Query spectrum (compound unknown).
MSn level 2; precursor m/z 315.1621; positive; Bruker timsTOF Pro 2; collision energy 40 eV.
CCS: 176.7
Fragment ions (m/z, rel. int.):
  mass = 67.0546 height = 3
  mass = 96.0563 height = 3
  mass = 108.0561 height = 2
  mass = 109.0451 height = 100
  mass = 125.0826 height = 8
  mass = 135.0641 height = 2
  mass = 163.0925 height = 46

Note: [M+H]+ assumed; M = 315.1621 - 1.0073 = 314.1548 Da.
Mass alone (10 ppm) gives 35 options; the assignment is C17H19FN4O, error +1.7 ppm, RDBE 10.
Annotated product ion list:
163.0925 C11H12F+, loss of C6H8N4O
125.0826 C5H9N4+, loss of C12H11FO
109.0451 C7H6F+, loss of C10H14N4O; fluorobenzyl
67.0546 C5H7+, loss of C12H13FN4O
Substructures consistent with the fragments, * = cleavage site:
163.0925 *C1(c2ccc(F)cc2)CCCC1
125.0826 *NCc1nccc(N)n1
67.0546 *C1(*)CCCC1
The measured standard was N-[(4-aminopyrimidin-2-yl)methyl]-1-(4-fluorophenyl)cyclopentane-1-carboxamide (C17H19FN4O), SMILES Nc1ccnc(CNC(=O)C2(c3ccc(F)cc3)CCCC2)n1.
